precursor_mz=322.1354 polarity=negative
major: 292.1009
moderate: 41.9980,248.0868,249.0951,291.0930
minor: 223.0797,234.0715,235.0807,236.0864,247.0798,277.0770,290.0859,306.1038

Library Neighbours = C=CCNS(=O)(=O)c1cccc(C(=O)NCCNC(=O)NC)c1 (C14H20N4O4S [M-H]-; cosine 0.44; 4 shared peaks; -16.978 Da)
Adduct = [M-H]-
Formula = C19H18FN3O
Fragments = 292.1009 C18H13FN2O-; 291.0930 C18H12FN2O-; 290.0859 C18H11FN2O-; 277.0770 C17H10FN2O-; 249.0951 C17H12FN-; 248.0868 C17H11FN-; 223.0797 C15H10FN-; 41.9980 CNO-
Diagnostic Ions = 41.9980 = cyanate
Smiles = CNCc1ccc(-c2[nH]c3cc(F)cc4c3c2CCNC4=O)cc1
Name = Rucaparib
Instrument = Orbitrap ID-X
Collision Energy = 60% (normalized)
